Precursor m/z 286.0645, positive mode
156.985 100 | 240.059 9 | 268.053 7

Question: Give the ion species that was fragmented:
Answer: [M+H]+
Question: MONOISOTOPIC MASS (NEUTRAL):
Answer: 285.0568
Question: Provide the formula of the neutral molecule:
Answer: C13H13ClFNO3
Question: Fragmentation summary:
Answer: 268.053 C13H12ClFNO2+, 240.059 C12H12ClFNO+, 156.985 C7H3ClFO+
Question: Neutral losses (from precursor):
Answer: H2O (water) to 268.053; CH2O2 (formic acid (or H2O + CO)) to 240.059
Question: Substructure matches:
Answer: carboxylic acid; amide; benzene ring; piperidine; aryl fluoride; aryl chloride
Question: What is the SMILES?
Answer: O=C(O)C1CCCN(C(=O)c2c(F)cccc2Cl)C1
Question: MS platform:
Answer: Orbitrap ID-X
Question: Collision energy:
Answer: NCE 30
